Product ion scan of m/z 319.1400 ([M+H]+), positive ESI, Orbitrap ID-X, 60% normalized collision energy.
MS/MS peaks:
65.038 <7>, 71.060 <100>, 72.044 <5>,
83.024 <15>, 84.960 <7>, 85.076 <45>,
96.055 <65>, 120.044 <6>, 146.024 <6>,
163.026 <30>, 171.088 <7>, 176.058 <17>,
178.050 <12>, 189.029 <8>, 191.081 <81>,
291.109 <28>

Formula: C15H18N4O4
Groups: ester, methoxy, aniline nitrogen, benzene ring
Smiles: CCOC(=O)c1ccc(Oc2nc(OC)nc(N(C)C)n2)cc1
